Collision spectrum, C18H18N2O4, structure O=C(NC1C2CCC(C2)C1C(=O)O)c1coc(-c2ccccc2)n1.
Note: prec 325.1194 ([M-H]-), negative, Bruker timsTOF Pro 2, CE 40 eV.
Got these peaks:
- above 30% of base peak: 187.052 [C10H7N2O2-] 144.046 [C9H6NO-]
- 5-30%: 137.062 [C8H9O2-] 325.119 [C18H17N2O4-]
- below 5%: 158.047 180.066 [C9H10NO3-] 117.035 [C8H5O-] 253.135 [C16H17N2O-] 183.012 132.046
